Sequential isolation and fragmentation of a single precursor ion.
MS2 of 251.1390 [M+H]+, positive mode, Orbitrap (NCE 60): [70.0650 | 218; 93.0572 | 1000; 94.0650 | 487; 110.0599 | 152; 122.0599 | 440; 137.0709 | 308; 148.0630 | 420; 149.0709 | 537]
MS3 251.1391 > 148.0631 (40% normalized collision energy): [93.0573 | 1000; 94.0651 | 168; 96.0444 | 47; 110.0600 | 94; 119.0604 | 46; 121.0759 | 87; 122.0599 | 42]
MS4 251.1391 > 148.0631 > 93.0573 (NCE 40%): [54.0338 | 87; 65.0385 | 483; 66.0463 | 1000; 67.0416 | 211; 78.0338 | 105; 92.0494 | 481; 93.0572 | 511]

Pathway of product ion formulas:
C13H19N2O3+ -(C5H11O2)-> C8H8N2O+ -(C2HNO)-> C6H7N+
Q: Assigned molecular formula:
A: C13H18N2O3
Q: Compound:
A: (2R)-4-methyl-2-[(5-methylpyridin-3-yl)formamido]pentanoic acid
Q: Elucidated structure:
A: Cc1cncc(C(=O)NC(CC(C)C)C(=O)O)c1
